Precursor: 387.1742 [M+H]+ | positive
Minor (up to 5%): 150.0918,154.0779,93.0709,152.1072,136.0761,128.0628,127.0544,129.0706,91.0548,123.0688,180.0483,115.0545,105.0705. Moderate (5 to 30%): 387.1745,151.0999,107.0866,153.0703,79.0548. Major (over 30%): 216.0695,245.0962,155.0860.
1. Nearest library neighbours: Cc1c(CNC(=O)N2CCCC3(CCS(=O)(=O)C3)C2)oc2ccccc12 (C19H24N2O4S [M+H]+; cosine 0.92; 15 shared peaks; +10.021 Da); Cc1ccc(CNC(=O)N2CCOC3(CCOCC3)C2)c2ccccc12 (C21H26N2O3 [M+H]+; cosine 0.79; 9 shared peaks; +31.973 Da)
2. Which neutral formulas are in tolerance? C21H26N2O3S (+1.3 ppm), C18H30ClF3OS (+2.9 ppm), C16H24ClFN6O2 (+9.3 ppm); 100 CHNOPSFCl formulas within 10 ppm
3. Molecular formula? C21H26N2O3S
4. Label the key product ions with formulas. 216.0695 C9H14NO3S+; 155.0860 C12H11+; 153.0703 C12H9+; 151.0999 C9H13NO+; 107.0866 C8H11+
5. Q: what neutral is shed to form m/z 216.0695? C12H13N
6. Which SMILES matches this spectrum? Cc1ccc(CNC(=O)N2CCCC3(CCS(=O)(=O)C3)C2)c2ccccc12
7. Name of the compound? N-[(4-methylnaphthalen-1-yl)methyl]-2,2-dioxo-2lambda6-thia-7-azaspiro[4.5]decane-7-carboxamide
8. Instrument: Bruker timsTOF Pro 2
9. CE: 20/40/60 eV combined
10. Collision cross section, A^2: 255.8
